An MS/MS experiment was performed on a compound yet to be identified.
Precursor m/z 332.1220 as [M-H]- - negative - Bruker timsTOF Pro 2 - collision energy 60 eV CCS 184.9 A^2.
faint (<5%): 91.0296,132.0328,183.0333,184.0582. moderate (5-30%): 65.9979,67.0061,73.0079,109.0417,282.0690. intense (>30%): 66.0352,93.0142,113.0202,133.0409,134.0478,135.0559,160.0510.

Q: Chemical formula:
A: C17H17F2N3O2
Q: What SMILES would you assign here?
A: C1CC1c1nc(C(=O)NC(CC)c2cc(F)ccc2F)cc(=O)[nH]1
